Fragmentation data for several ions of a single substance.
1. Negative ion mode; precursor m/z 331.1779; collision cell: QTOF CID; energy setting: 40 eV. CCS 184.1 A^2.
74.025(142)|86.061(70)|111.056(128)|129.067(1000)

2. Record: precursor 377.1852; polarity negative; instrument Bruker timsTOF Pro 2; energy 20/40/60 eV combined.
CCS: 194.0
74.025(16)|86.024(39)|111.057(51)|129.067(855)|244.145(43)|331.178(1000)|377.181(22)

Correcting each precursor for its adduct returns 332.1852 from 331.1779 as [M-H]-, 332.1870 from 377.1852 as [M+HCOO]-.
1. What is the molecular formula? C17H24N4O3
2. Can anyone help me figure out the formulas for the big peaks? from the [M-H]- precursor, 129.067 C5H9N2O2-, 111.056 C5H7N2O-, 86.061 C4H8NO-, 74.025 C2H4NO2-
3. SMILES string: NC(=O)C1CN(C(=O)NC2CCCN(c3ccccc3)C2)CCO1
